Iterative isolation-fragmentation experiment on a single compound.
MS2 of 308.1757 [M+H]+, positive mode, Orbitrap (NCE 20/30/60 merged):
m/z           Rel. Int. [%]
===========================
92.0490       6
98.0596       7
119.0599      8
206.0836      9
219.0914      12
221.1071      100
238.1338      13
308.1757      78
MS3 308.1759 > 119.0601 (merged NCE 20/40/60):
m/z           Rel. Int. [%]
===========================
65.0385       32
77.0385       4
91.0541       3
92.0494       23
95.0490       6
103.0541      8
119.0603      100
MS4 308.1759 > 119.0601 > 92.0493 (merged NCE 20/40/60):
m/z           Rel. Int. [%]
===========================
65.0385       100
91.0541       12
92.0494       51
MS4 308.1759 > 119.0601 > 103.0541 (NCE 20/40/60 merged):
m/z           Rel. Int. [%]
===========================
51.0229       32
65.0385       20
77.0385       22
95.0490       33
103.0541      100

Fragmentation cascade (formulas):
C19H22N3O+ -(C12H15NO)-> C7H7N2+ -(CHN)-> C6H6N+
- Molecular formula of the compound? C19H21N3O
- SMILES: c1(C(Cc2ccccc2)NC(=O)C(C)C)nc2ccccc2[nH]1
